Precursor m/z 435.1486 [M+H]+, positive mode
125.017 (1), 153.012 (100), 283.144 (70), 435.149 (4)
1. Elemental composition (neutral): C23H22N4O3S
2. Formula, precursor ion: C23H23N4O3S+
3. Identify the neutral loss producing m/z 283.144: C6H4N2OS
4. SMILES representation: COc1ccc(C2=NN(C(=O)CSc3ncccn3)C(c3ccc(OC)cc3)C2)cc1
5. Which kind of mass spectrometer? Orbitrap ID-X
6. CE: NCE 15
